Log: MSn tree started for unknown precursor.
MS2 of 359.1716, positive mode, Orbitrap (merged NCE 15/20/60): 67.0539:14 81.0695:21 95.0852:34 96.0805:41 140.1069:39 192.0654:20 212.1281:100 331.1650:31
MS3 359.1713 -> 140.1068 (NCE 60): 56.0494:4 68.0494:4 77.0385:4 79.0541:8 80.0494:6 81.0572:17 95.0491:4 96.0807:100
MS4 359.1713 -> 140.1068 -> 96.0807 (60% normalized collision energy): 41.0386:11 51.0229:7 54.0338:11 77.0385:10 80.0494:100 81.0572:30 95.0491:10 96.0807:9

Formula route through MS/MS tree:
C18H23N4O4+ -(C10H9N3O3)-> C8H14NO+ -(C2H4O)-> C6H10N+
Which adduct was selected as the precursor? [M+H]+
Formula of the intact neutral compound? C18H22N4O4
Elucidated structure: C(CC(=O)N1CCCC(CCC(=O)O)C1)n1nnc2ccccc2c1=O
